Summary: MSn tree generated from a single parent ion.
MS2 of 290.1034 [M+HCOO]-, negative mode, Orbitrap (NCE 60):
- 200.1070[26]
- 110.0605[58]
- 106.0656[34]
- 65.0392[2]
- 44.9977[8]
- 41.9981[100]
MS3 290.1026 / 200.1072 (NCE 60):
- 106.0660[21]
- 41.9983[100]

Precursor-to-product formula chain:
C15H16NO5-, minus C2H2O4 gives C13H14NO-
Question: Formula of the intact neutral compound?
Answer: C14H15NO3
Question: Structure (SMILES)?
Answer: Cc1ccc(NC(=O)C2CC=CC2)cc1C(=O)O
